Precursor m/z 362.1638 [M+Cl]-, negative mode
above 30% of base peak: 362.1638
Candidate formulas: C9H23F2N9O2 (+0.4 ppm), C19H25N3O2 (-0.9 ppm), C11H27ClFN7O (-1.7 ppm), C12H25N9S (-2.9 ppm), C16H26FN3O3 (-4.3 ppm); 13 CHNOPSFCl formulas within 5 ppm
Composition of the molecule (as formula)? C19H25N3O2
Q: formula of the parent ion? C19H25ClN3O2-
IHD? 9
Instrument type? Orbitrap ID-X
Energy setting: 20% (normalized)
